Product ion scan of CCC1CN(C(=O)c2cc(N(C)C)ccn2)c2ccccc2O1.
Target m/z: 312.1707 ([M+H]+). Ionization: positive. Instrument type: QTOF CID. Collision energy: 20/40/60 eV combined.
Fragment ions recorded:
ions <- data.frame(peak_mz = c(79.0425, 80.0498, 81.0580, 92.0503, 93.0580, 94.0660, 95.0617, 106.0534, 121.0769, 139.0873, 149.0716, 312.1727),
  i = c(4, 2, 2, 2, 3, 5, 2, 10, 64, 3, 5, 100),
  ann = c("C5H5N+", "C5H6N+", "C5H7N+", "C6H6N+", "C6H7N+", "C6H8N+", NA, "C6H6N2+", "C7H9N2+", NA, "C8H9N2O+", "C18H22N3O2+"))
